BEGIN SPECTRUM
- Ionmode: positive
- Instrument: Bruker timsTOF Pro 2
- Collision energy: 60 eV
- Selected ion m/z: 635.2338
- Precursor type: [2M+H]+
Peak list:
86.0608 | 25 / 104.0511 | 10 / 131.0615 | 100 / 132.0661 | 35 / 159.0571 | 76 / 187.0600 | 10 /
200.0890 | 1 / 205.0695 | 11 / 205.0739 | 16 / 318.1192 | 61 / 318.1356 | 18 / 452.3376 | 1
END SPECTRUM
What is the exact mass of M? 317.1124
Chemical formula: C14H15N5O4
Calc. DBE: 10
SMILES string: O=C(O)C1COCCN1C(=O)Cc1ccc(-n2cnnn2)cc1
